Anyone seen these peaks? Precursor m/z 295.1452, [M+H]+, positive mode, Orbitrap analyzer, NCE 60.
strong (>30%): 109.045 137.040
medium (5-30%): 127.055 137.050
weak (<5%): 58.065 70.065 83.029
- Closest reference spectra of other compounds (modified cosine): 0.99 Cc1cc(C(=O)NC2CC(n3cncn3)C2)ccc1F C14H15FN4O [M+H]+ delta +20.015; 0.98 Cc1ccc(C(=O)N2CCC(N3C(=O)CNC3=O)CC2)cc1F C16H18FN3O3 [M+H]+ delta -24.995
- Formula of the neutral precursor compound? C15H19FN2O3
- Exercise: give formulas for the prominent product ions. 137.040 C8H6FO+; 109.045 C7H6F+
- Neutral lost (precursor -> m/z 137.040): C7H14N2O2
- Do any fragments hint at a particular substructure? 109.045 = fluorobenzyl
- Structural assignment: N1(CC(=O)O)CCCN(C(=O)c2ccc(F)c(C)c2)CC1
